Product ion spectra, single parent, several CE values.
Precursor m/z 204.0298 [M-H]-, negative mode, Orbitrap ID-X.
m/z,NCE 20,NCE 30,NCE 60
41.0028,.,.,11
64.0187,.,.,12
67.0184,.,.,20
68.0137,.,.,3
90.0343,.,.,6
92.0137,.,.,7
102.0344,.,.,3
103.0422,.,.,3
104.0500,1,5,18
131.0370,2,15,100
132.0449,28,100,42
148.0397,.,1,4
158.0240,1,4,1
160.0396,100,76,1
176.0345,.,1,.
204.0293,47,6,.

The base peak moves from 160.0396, C9H6NO2-, at the lowest energy to 131.0370, C8H5NO-, at the highest.
Q: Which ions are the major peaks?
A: 160.0396 C9H6NO2-; 132.0449 C8H6NO-; 131.0370 C8H5NO-; 67.0184 C4H3O-; 64.0187 C4H2N-
Q: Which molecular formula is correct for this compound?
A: C10H7NO4
Q: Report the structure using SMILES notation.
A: O=C(O)c1ccc(-c2ccco2)[nH]c1=O
